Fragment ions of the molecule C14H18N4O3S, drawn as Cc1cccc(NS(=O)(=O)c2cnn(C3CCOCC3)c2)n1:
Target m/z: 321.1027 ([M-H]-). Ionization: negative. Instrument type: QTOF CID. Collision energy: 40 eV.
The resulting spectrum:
m/z 67.031|4 91.031|59 93.046|18 106.054|28 121.077|9 129.985|3 145.064|37 151.088|100 170.016|8 172.088|15 182.015|2 208.019|12 210.035|8 230.131|6 237.045|22 321.104|45
Collision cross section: 178.5
